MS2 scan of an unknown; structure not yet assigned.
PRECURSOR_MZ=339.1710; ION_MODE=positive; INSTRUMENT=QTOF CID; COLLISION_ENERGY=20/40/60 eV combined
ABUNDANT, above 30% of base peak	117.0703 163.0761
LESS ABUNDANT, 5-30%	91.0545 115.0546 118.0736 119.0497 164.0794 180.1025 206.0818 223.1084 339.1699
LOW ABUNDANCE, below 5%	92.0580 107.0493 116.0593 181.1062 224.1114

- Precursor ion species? [M+H]+
- Proposed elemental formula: C20H22N2O3
- Suggested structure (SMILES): O=C(NCCc1ccc2c(c1)OCCO2)NC1CCc2ccccc21
- Which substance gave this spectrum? 1-[2-(2,3-dihydro-1,4-benzodioxin-6-yl)ethyl]-3-(2,3-dihydro-1H-inden-1-yl)urea
